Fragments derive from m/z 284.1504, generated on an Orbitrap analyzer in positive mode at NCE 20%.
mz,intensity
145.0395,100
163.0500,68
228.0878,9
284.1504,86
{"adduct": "[M+H]+", "formula": "C15H17N5O", "fragments": "228.0878 C11H10N5O+; 145.0395 C8H5N2O+", "smiles": "CC(C)Cn1cc(NC(=O)c2ncn3ccccc23)cn1"}
